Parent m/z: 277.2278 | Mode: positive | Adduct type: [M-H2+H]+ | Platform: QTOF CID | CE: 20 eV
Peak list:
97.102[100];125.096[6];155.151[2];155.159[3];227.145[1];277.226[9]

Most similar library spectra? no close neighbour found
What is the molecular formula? C17H30N2O
Determine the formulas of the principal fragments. 125.096 C8H13O+; 97.102 C7H13+
Unsaturation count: 4
Give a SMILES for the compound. CCC1(C(=O)N2CCC(C3CCNC3)CC2)CCCC1
Compound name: 1-(1-ethylcyclopentanecarbonyl)-4-(pyrrolidin-3-yl)piperidine
